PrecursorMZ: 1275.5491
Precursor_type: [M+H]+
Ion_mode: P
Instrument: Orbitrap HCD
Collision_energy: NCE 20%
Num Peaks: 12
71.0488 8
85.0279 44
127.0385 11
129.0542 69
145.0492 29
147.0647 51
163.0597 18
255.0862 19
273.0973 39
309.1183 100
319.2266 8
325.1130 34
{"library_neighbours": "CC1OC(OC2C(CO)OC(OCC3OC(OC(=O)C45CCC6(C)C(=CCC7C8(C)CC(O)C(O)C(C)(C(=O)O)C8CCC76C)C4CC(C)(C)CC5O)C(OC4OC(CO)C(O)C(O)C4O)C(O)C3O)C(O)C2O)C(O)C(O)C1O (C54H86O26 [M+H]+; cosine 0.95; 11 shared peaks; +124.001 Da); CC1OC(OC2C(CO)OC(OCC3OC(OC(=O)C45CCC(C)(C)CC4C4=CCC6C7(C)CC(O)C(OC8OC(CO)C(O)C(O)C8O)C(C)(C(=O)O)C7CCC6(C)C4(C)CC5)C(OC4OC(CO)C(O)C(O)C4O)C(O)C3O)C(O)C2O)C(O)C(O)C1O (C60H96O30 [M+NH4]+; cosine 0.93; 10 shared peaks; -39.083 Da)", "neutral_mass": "1274.5415", "formula": "C56H90O32", "fragments": "163.0597 C6H11O5+; 147.0647 C6H11O4+; 145.0492 C6H9O4+; 129.0542 C6H9O3+; 85.0279 C4H5O2+", "smiles": "C=C1CC23CCC4C(C)(C(=O)OC5OC(CO)C(O)C(OC6OC(CO)C(O)C(O)C6O)C5OC5OC(C)C(O)C(O)C5O)CCCC4(C)C2CCC1(OC1OC(CO)C(O)C(OC2OC(CO)C(O)C(O)C2O)C1OC1OC(CO)C(O)C(O)C1O)C3", "name": "Rebaudioside n"}
